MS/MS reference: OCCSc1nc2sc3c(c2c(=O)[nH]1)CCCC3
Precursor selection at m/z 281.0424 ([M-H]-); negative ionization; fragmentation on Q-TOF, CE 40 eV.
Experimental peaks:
(165.9787,28%);
(178.0330,20%);
(194.0108,21%);
(205.0445,34%);
(221.0393,18%);
(237.0167,100%);
(251.0323,23%);
(263.0321,49%)
CCS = 163.9
